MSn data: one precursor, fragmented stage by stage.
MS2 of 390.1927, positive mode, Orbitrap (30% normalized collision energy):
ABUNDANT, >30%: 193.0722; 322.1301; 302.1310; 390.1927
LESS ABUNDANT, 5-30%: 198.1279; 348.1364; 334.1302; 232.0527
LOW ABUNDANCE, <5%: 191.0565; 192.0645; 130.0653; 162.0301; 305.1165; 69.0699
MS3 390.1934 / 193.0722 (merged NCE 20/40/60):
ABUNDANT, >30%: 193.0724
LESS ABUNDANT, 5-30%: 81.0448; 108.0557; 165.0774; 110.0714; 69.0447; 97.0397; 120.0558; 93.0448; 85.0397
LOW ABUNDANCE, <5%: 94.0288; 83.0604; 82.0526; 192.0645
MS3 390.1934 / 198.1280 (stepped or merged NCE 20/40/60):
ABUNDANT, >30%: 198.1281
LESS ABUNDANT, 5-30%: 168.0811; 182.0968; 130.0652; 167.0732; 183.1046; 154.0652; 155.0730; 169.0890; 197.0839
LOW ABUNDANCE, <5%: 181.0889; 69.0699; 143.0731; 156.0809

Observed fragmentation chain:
C22H24N5O2+, minus C14H15N gives C8H9N4O2+
C22H24N5O2+, minus C8H8N4O2 gives C14H16N+
Question: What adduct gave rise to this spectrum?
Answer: [M+H]+
Question: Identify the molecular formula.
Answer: C22H23N5O2
Question: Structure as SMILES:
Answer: C=CC(C)(C)C12CC3C(=O)NC(=Cc4cnc[nH]4)C(=O)N3C1Nc1ccccc12
Question: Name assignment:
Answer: Roquefortine C
